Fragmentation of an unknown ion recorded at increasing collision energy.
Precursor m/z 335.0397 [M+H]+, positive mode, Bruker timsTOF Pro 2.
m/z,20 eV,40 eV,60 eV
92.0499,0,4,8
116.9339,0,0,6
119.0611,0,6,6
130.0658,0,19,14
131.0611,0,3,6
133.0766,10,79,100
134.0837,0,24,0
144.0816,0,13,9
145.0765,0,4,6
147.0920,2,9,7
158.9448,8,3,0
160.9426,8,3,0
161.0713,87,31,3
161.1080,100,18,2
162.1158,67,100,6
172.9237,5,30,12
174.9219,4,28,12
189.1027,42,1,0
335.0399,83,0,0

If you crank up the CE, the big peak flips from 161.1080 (C10H13N2+) to 133.0766 (C8H9N2+).
1. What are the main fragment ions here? 189.1027 C11H13N2O+, 172.9237 C5H2BrO2+, 162.1158 C10H14N2+, 161.1080 C10H13N2+, 161.0713 C9H9N2O+, 144.0816 C10H10N+, 133.0766 C8H9N2+, 130.0658 C9H8N+
2. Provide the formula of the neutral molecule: C15H15BrN2O2
3. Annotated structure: CN1CCCN(C(=O)c2occc2Br)c2ccccc21
